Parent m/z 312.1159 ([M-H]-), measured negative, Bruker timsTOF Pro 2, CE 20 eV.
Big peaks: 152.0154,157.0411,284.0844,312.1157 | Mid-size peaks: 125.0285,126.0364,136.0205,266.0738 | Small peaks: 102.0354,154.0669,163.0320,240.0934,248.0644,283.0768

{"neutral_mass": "313.1227", "formula": "C17H16FN3O2", "fragments": "284.0844 C15H11FN3O2-, 266.0738 C15H9FN3O-, 157.0411 C9H5N2O-, 152.0154 C7H3FNO2-, 126.0364 C6H5FNO-", "smiles": "CCOc1cc(F)ccc1NC(=O)CNc1ccc(C#N)cc1"}
